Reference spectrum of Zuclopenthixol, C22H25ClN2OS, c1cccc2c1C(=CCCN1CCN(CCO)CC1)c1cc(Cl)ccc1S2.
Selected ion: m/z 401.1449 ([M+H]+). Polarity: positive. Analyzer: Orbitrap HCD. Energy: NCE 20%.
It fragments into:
[401.1449,100] C22H26ClN2OS+, [128.0941,10] C6H12N2O+, [273.0495,6] C16H14ClS+, [100.0754,6] C5H10NO+, [271.0340,5] C16H12ClS+, [356.1105,4] C20H21ClN2S+
